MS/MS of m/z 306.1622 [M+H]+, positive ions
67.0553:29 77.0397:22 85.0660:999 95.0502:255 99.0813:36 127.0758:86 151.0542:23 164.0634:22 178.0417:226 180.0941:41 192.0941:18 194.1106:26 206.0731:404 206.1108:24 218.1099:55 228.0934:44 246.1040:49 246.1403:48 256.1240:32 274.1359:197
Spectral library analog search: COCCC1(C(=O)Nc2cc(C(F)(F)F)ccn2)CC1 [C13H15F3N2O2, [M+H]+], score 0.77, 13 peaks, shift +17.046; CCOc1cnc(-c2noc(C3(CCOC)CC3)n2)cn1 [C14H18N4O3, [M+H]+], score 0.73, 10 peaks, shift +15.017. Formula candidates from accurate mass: C18H24ClNO (+0.9 ppm), C9H20FN9S (+0.9 ppm), C17H24NO2P (+1.5 ppm), C16H20FN3O2 (+3.2 ppm), C11H23N5O3S (+9.1 ppm); 22 CHNOPSFCl formulas within 10 ppm. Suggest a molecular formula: C16H20FN3O2. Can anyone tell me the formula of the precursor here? C16H21FN3O2+. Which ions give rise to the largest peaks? 274.1359 C15H17FN3O+; 246.1403 C14H17FN3+; 246.1040 C13H13FN3O+; 218.1099 C12H13FN3+; 206.0731 C10H9FN3O+; 178.0417 C8H5FN3O+; 127.0758 C7H11O2+; 85.0660 C5H9O+. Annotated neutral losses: CH4O (methanol) to 274.1359. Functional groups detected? amide; methoxy; benzene ring; imidazole; aryl fluoride. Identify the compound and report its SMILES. CCn1c(NC(=O)C2(CCOC)CC2)nc2cc(F)ccc21. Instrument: Bruker timsTOF Pro 2. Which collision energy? 40 eV. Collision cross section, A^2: 169.5.
